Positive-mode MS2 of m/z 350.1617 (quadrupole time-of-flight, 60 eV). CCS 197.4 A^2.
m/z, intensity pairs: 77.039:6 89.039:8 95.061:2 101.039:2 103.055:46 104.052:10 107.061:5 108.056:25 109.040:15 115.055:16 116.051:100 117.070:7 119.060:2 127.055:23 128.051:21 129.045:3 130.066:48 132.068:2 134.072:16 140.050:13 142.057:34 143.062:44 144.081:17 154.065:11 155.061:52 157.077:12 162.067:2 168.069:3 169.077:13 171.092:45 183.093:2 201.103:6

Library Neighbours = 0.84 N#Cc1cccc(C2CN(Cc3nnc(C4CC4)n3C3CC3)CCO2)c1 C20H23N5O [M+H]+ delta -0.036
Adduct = [M+H]+
Neutral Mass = 349.1539
Formula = C19H19N5O2
Groups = tertiary amine; nitrile; benzene ring; morpholine; pyrazole
Smiles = Cn1cc(-c2cc(CN3CCOC(c4cccc(C#N)c4)C3)on2)cn1
